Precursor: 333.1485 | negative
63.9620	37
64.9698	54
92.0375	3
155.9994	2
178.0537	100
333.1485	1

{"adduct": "[M-H]-", "candidate_formulas": "C17H22F4O2 (+0.5 ppm), C17H23ClN4O (-0.8 ppm), C14H26N2O5S (-1.4 ppm), C20H24F2S (-2.7 ppm), C13H24FN4O3P (-3.7 ppm); 22 CHNOPSFCl formulas within 5 ppm", "formula": "C14H26N2O5S", "fragments": "178.0537 C6H12NO3S-, 64.9698 HO2S-, 63.9620 O2S-", "smiles": "CC1(C)CCN(S(=O)(=O)N2CCOC(C)(C)C2)C(C(=O)O)C1", "instrument": "Orbitrap ID-X", "collision_energy": "NCE 45"}
